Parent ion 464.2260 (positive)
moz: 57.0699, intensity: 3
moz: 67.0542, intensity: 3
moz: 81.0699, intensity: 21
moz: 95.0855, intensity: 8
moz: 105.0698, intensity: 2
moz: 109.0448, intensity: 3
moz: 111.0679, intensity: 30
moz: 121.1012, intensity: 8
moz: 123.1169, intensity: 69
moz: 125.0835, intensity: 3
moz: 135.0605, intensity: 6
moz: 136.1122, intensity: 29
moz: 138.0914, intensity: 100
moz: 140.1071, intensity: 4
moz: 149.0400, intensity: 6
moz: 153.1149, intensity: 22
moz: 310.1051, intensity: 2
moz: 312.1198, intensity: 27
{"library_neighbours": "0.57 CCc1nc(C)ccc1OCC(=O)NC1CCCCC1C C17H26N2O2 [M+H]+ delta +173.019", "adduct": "[M]+", "candidate_formulas": "C14H36N6O9S (+0.2 ppm), C18H37FO12 (-0.8 ppm), C20H40ClF3N2S2 (-1.7 ppm), C28H30F2N2O2 (-2.1 ppm); 95 CHNOPSFCl formulas within 5 ppm", "formula": "C28H30F2N2O2", "precursor_ion": "C28H30F2N2O2+", "fragments": "312.1198 C19H16F2NO+; 138.0914 C8H12NO+; 136.1122 C9H14N+; 123.1169 C9H15+; 111.0679 C6H9NO+", "smiles": "CC1(C)C=C(CN2CC(=Cc3ccc(F)cc3)C(=O)C(=Cc3ccc(F)cc3)C2)C(C)(C)N1O", "instrument": "Orbitrap ID-X", "collision_energy": "NCE 30%"}
